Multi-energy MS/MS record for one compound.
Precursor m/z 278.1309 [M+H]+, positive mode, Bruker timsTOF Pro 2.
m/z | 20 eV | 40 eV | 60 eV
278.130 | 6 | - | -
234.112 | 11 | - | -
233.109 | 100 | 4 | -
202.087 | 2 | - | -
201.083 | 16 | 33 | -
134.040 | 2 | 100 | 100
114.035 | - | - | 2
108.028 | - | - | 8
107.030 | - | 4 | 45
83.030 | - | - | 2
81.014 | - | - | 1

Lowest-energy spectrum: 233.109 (C13H14FN2O+) on top. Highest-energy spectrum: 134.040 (C8H5FN+) on top.
1. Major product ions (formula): 233.109 C13H14FN2O+, 201.083 C12H10FN2+, 134.040 C8H5FN+, 107.030 C7H4F+
2. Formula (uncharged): C14H16FN3O2
3. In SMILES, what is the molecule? c1(C#N)ccc(F)c(CN2CC(OC)CC2C(N)=O)c1
